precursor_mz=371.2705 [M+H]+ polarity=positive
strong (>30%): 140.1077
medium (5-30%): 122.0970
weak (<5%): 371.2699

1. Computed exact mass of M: 370.2620
2. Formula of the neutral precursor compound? C23H34N2O2
3. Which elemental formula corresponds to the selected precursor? C23H35N2O2+
4. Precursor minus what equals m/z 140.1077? C15H21NO
5. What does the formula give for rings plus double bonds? 8
6. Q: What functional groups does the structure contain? amide, alcohol, tertiary amine, benzene ring, piperidine, pyrrolidine
7. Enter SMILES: Cc1ccc(CCC2CCN(C(=O)CN3CC4CCC(O)C4C3)CC2)cc1
8. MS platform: Bruker timsTOF Pro 2
9. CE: 40 eV
10. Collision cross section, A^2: 205.8
